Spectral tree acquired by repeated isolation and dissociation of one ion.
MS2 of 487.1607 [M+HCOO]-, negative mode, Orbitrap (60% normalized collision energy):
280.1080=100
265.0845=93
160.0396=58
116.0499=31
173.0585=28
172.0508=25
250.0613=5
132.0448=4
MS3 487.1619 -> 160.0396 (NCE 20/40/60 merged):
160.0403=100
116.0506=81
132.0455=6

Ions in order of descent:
C26H23N4O6- -(C17H17N3O4)-> C9H6NO2-
{"formula": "C25H22N4O4", "smiles": "COc1ccc(-n2c(C)nc3ccc(NC(=O)CNC(=O)c4ccccc4)cc3c2=O)cc1"}
